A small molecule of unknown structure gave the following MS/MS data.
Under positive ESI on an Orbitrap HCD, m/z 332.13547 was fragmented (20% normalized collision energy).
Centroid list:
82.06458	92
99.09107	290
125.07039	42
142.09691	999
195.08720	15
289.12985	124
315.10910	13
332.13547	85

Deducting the [M+H]+ adduct from the precursor gives 332.13547 - 1.0073 = 331.1282 Da.
Only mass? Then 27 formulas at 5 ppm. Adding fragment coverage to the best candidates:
C15H17N5O4 +0.4 ppm, 100%
C11H21F3N3O3P +2.8 ppm, 100%
C10H18ClN9O2 +3.0 ppm, 100%
C12H18FN5O5 -3.0 ppm, 100%
C13H22N3O5P -4.6 ppm, 99%
Result: C15H17N5O4 (+0.4 ppm, RDBE 10). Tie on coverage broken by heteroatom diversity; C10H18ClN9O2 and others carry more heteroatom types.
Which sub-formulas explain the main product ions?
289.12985 C14H17N4O3+, loss of isocyanic acid (CHNO)
142.09691 C6H12N3O+, loss of C9H6N2O3
125.07039 C6H9N2O+, loss of C9H9N3O3
99.09107 C5H11N2+, loss of C10H7N3O4
82.06458 C5H8N+, loss of C10H10N4O4
Annotation: NC(=O)NC1CCN(Cc2nc(-c3ccc4c(c3)OCO4)no2)C1, C15H17N5O4
